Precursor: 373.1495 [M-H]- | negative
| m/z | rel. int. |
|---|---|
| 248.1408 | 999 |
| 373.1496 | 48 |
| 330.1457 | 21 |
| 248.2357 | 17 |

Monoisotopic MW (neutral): 374.1566. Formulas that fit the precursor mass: C16H21F3N4O3 (+0.5 ppm), C14H23F5N4S (+1.1 ppm), C17H26O9 (-2.4 ppm), C13H28ClFN4O3S (+3.5 ppm), C13H25ClF2N4O4 (+9.5 ppm); 94 CHNOPSFCl formulas within 10 ppm. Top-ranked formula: C16H21F3N4O3. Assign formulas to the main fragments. 248.1408 C13H18N3O2-. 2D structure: FC(F)(F)CNC(=O)NC(=O)CNc1ccccc1N1CCC(O)CC1. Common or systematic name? 1-(2-{[2-(4-hydroxypiperidin-1-yl)phenyl]amino}acetyl)-3-(2,2,2-trifluoroethyl)urea. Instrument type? Bruker timsTOF Pro 2. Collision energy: 20 eV. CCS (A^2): 182.8.
